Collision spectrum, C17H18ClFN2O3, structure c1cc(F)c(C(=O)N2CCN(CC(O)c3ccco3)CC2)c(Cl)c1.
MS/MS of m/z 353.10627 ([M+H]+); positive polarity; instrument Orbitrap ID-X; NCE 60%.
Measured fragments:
| m/z | rel. int. |
|---|---|
| 136.07550 | 6 |
| 156.98491 | 100 |
| 178.11006 | 4 |
| 226.04307 | 10 |
